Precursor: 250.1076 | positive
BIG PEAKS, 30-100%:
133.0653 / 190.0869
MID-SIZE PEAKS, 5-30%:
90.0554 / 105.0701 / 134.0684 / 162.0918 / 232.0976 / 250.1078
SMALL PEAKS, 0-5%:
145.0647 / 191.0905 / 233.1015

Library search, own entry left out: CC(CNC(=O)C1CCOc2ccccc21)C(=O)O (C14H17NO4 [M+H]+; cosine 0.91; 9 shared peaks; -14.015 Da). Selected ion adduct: [M+H]+. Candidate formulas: C13H15NO4 (+0.9 ppm), C10H16FNO5 (-3.7 ppm), C7H16N5O3P (+5.0 ppm), C11H20FNS2 (-7.2 ppm); 10 CHNOPSFCl formulas within 10 ppm. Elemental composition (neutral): C13H15NO4. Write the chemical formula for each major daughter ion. 232.0976 C13H14NO3+; 190.0869 C11H12NO2+; 162.0918 C10H12NO+; 133.0653 C9H9O+; 90.0554 C3H8NO2+. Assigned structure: O=C(NCCC(=O)O)C1CCOc2ccccc21. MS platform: Bruker timsTOF Pro 2. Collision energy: 20 eV. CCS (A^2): 153.8.
